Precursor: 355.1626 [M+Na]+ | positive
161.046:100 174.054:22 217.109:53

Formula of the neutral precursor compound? C18H24N2O4. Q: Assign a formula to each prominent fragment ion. 217.109 C13H15NO2+. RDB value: 8. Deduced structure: Cc1c(OCC(=O)NCc2ccco2)c(=O)ccn1CCC(C)C. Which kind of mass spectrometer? Orbitrap ID-X. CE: NCE 60.
